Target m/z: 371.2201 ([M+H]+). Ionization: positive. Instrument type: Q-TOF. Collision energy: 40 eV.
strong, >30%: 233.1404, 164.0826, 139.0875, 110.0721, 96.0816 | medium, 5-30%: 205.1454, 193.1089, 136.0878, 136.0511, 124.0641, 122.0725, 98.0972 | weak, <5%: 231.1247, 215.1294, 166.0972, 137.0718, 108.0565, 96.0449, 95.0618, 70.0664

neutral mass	370.2117
precursor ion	C19H27N6O2+
fragments	233.1404 C12H17N4O+; 164.0826 C8H10N3O+; 139.0875 C7H11N2O+; 110.0721 C5H8N3+; 96.0816 C6H10N+
formula	C19H26N6O2
rdbe	10
groups	lactam; tertiary amine; aniline nitrogen; pyridine; pyrrolidine; pyrazole
smiles	n1(C)cc(N2CCC(N3CCC(Oc4cccnc4N(C)C)C3)C2=O)cn1
